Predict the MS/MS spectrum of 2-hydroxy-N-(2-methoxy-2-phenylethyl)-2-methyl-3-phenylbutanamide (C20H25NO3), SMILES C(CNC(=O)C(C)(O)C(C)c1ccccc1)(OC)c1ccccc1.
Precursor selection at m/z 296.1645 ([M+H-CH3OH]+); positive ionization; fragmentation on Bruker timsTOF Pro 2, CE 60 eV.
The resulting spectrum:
77.0391:38
90.0467:3
91.0547:100
93.0710:6
101.0390:12
103.0544:55
105.0707:6
115.0554:2
116.0618:9
117.0579:12
118.0656:14
120.0810:25
128.0496:9
128.0628:2
131.0849:3
Ion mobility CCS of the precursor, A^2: 179.8
